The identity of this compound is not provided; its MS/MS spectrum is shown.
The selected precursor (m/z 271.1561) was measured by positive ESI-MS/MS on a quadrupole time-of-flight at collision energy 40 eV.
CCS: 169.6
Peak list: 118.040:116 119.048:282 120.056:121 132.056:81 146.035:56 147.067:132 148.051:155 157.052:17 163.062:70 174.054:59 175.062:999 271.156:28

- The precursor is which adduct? [M+H]+
- Predicted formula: C15H18N4O
- Compound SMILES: O=C(c1cnc2[nH]cnc2c1)N1CCC1C1CCCC1
